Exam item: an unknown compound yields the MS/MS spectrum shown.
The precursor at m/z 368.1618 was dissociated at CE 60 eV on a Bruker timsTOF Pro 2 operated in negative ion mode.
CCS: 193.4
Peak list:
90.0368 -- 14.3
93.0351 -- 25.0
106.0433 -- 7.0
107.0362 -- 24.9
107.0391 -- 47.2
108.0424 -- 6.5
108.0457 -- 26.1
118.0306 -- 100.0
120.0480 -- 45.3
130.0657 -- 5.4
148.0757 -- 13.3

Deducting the [M-H]- adduct from the precursor gives 368.1618 + 1.0073 = 369.1691 Da.
66 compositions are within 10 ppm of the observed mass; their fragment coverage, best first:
C20H23N3O4 +0.6 ppm, 100%
C17H24FN3O5 -2.5 ppm, 100%
C14H24N7O3P +3.4 ppm, 100%
C18H28NO5P -3.9 ppm, 100%
C15H23F4N3O3 +4.1 ppm, 100%
Equal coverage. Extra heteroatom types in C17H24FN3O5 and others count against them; C20H23N3O4 stands (+0.6 ppm, RDBE 11).
Fragments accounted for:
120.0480 C7H6NO-, loss of C13H16N2O3
118.0306 C7H4NO-, loss of C13H18N2O3
108.0457 C6H6NO-, loss of C14H16N2O3
107.0391 C6H5NO-, loss of C14H17N2O3
93.0351 C6H5O-, loss of C14H17N3O3
90.0368 C6H4N-, loss of C14H18N2O4
Interpreted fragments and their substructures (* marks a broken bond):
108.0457 *C(=O)N1CCC(*)CC1
93.0351 *Oc1ccccc1*
Matched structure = 2-(3,4-dihydro-2H-1,4-benzoxazin-4-yl)-N-[1-(furan-2-carbonyl)piperidin-4-yl]acetamide, C20H23N3O4, O=C(CN1CCOc2ccccc21)NC1CCN(C(=O)c2ccco2)CC1
